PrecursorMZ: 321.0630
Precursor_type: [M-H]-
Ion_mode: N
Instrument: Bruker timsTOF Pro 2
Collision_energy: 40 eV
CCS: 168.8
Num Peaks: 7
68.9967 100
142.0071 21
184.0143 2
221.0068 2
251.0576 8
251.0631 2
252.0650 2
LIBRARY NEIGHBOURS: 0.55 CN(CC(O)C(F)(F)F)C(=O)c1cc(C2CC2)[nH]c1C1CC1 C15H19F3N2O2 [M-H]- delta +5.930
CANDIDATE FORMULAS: C13H19FO4S2 (-1.9 ppm), C13H14ClF3N2O2 (+2.1 ppm), C8H15Cl2F3N6 (+4.8 ppm), C10H18ClF3N2O2S (-8.3 ppm), C16H11ClN6 (-9.6 ppm); 83 CHNOPSFCl formulas within 10 ppm
FORMULA: C13H14ClF3N2O2
FRAGMENTS: 251.0576 C10H11ClF3N2-, 68.9967 CF3-
SMILES: COc1ncc(C(=O)NC(C)(C2CC2)C(F)(F)F)cc1Cl
NAME: 5-chloro-N-(2-cyclopropyl-1,1,1-trifluoropropan-2-yl)-6-methoxypyridine-3-carboxamide
